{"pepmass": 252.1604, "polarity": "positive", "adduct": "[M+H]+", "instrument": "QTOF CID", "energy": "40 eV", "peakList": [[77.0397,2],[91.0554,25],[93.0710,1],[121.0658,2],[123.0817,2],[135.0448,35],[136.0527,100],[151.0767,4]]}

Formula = C14H21NO3
Smiles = COc1cccc(CNC2CCOCC2)c1OC
Name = N-[(2,3-dimethoxyphenyl)methyl]oxan-4-amine
